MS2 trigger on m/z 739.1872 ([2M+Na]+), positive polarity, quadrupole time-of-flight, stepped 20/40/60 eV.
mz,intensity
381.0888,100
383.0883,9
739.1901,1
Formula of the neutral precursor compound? C18H18N2O4S
